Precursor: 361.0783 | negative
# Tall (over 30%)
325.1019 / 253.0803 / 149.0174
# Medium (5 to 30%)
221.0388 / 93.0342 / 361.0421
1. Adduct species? [M+Cl]-
2. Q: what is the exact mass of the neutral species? 326.1089
3. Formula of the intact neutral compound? C18H18N2O2S
4. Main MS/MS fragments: 325.1019 C18H17N2O2S-; 253.0803 C15H13N2S-; 221.0388 C10H9N2O2S-; 149.0174 C7H5N2S-
5. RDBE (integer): 11
6. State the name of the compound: 3-(2-[(2-Phenylethyl)thio]-1H-benzimidazol-1-yl)propanoic acid
7. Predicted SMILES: O=C(O)CCn1c(SCCc2ccccc2)nc2ccccc21
8. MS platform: Orbitrap ID-X
9. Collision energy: NCE 20
